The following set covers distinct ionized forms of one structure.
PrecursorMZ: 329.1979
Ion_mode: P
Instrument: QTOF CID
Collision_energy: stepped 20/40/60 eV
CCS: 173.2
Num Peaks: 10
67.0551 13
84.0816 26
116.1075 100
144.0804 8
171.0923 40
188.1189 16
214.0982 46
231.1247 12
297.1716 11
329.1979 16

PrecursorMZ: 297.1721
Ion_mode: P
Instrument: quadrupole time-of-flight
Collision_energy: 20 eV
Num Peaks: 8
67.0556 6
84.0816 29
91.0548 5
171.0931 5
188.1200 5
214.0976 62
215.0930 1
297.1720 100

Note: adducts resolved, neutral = 328.1906 from 329.1979 as [M+H]+; 328.1910 from 297.1721 as [M+H-CH3OH]+.
FORMULA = C18H24N4O2
FRAGMENTS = from the [M+H-CH3OH]+ precursor, 214.0976 C12H12N3O+; 188.1200 C11H14N3+; 171.0931 C11H11N2+; 84.0816 C5H10N+; 67.0556 C5H7+
NAME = 3-(3-methoxycyclopentyl)-1-{2-[4-(1H-pyrazol-1-yl)phenyl]ethyl}urea
SMILES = COC1CCC(NC(=O)NCCc2ccc(-n3cccn3)cc2)C1
